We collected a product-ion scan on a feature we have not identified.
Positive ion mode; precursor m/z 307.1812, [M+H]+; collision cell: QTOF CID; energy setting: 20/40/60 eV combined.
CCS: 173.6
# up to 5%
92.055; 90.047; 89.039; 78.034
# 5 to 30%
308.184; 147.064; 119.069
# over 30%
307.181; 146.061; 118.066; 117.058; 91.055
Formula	C20H22N2O
Rdbe	11
Groups	amide; benzene ring; pyridine; pyrrolidine
Smiles	O=C(N1CCC(Cc2ccccc2)C1)C1(c2ccccn2)CC1
Name	2-[1-(3-benzylpyrrolidine-1-carbonyl)cyclopropyl]pyridine
